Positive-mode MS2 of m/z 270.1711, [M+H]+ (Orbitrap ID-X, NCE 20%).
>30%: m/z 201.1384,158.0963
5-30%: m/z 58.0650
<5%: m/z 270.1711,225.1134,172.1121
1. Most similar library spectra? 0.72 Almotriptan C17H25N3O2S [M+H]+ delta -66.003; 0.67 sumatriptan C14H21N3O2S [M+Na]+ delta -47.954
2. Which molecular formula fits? C15H19N5
3. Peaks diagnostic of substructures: 58.0650 = dimethyliminium
4. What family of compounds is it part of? Tryptamines and derivatives
5. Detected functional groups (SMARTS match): tertiary amine, benzene ring, indole
6. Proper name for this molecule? rizatriptan
7. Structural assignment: CN(C)CCc1c[nH]c2ccc(Cn3cncn3)cc12
